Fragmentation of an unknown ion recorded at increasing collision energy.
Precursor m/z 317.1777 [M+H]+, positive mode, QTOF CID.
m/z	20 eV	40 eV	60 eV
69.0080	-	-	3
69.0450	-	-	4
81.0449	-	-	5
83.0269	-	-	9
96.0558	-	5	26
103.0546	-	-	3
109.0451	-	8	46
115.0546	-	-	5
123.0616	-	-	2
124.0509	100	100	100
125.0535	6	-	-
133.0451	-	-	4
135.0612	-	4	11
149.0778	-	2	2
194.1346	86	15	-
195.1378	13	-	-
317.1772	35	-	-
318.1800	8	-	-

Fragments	194.1346 C12H17FN+; 135.0612 C9H8F+; 124.0509 C5H6N3O+; 109.0451 C7H6F+; 96.0558 C4H6N3+
Formula	C17H21FN4O
Smiles	Cn1nccc1NC(=O)N1CCC(Cc2cccc(F)c2)CC1
